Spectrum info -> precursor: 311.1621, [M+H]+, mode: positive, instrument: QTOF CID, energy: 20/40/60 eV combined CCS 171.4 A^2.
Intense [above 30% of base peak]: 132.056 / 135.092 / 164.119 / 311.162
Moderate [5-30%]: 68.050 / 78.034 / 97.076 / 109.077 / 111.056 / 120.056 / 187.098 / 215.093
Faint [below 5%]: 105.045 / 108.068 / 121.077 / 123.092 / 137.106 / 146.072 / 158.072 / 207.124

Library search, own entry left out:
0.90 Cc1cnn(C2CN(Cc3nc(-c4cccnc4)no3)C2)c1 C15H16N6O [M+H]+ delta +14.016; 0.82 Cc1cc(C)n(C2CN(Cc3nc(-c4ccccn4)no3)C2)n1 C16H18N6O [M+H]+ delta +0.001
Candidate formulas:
C13H27O6P (+1.0 ppm), C16H18N6O (+2.0 ppm), C12H23FN2O6 (+2.6 ppm); 33 CHNOPSFCl formulas within 10 ppm
Neutral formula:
C16H18N6O
Structural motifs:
tertiary amine; pyridine; pyrazole
What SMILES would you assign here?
Cc1cc(C)n(C2CN(Cc3nc(-c4cccnc4)no3)C2)n1
Compound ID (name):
3-(5-{[3-(3,5-dimethyl-1H-pyrazol-1-yl)azetidin-1-yl]methyl}-1,2,4-oxadiazol-3-yl)pyridine
